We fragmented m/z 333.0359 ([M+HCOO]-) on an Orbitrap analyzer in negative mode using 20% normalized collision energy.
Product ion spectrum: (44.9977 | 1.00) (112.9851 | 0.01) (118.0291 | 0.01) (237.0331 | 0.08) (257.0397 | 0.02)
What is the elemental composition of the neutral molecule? C11H10F2N2O3S. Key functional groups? nitrile, sulfonamide, benzene ring. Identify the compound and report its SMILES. N#Cc1ccc(S(=O)(=O)N2CC(OC(F)F)C2)cc1.
